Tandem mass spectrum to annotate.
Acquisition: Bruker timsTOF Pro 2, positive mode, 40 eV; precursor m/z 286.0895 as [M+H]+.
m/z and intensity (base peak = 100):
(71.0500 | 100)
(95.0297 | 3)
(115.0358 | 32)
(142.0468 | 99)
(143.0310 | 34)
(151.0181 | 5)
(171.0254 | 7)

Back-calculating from [M+H]+, 286.0895 - 1.0073 yields a neutral mass of 285.0822 Da.
10 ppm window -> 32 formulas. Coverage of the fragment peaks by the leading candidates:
C13H13F2NO4 +3.4 ppm, 98%
C9H12FN7OS +5.0 ppm, 100%
C7H14F2N5O3P +7.0 ppm, 100%
Explained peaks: C13H13F2NO4 ties C9H12FN7OS. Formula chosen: C13H13F2NO4 (+3.4 ppm, RDBE 7).
Here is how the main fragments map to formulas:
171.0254 C8H5F2O2+, loss of C5H9NO2
143.0310 C7H5F2O+, loss of C6H9NO3
142.0468 C7H6F2N+, loss of C6H8O4
115.0358 C6H5F2+, loss of C7H9NO4
71.0500 C4H7O+, loss of C9H7F2NO3
Fragmentation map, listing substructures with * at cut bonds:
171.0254 *C(C(=O)O)c1cc(F)ccc1F
142.0468 *NC(*)c1cc(F)ccc1F
115.0358 *c1cc(F)ccc1F
71.0500 *C1CCCO1
The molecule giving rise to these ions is O=C(NC(C(=O)O)c1cc(F)ccc1F)C1CCCO1 (C13H13F2NO4).
